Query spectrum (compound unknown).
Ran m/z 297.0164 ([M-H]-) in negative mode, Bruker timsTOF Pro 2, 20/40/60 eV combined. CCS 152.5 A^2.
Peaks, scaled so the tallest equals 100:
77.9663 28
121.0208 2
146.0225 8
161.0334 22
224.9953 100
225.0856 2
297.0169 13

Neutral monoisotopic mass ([M-H]-): 297.0164 + 1.0073 = 298.0237 Da
Formula: C9H9F3N2O4S, +0.6 ppm, RDBE 5 (one of 77 candidates at 10 ppm).
Working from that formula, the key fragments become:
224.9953 C6H4F3N2O2S-, loss of C3H4O2
146.0225 C6H3F3N-, loss of C3H5NO4S
77.9663 NO2S-, loss of C9H8F3NO2
Each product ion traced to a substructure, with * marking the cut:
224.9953 *NS(=O)(=O)c1cccnc1C(F)(F)F
146.0225 *c1cccnc1C(F)(F)F
77.9663 *NS(*)(=O)=O
Record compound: 3-[2-(trifluoromethyl)pyridine-3-sulfonamido]propanoic acid [C9H9F3N2O4S] O=C(O)CCNS(=O)(=O)c1cccnc1C(F)(F)F
